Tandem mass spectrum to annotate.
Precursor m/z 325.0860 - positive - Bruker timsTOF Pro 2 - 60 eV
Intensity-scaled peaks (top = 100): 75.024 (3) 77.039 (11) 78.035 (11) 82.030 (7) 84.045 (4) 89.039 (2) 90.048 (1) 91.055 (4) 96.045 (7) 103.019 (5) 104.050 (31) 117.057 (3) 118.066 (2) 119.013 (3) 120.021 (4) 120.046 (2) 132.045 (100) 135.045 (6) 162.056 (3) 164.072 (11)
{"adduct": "[M+H]+", "formula": "C14H16N2O5S", "smiles": "COC(=O)c1ccc(N(Cc2cc(C)no2)S(C)(=O)=O)cc1"}
